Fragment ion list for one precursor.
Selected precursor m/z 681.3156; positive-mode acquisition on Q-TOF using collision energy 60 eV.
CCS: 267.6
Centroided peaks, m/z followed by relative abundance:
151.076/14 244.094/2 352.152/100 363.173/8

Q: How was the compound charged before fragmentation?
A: [2M+Na]+
Q: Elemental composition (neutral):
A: C19H23NO4
Q: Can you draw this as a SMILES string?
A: c1cc(CN(C)C(=O)COc2cccc(C)c2)c(OC)cc1OC
